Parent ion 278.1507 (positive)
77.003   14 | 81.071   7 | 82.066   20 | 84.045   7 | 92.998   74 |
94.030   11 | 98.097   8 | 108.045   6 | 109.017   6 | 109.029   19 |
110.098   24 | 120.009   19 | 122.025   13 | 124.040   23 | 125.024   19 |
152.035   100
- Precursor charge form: [M+H]+
- Possible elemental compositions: C14H19N3O3 (+2.8 ppm), C9H19F4N3O2 (+7.5 ppm), C11H23N3O3S (-9.3 ppm); 12 CHNOPSFCl formulas within 10 ppm
- What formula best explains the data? C14H19N3O3
- Structure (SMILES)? COc1cc(=O)[nH]cc1C(=O)NC1CCNC12CCC2
- Instrument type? Bruker timsTOF Pro 2
- Energy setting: 60 eV
- Collision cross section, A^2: 167.1
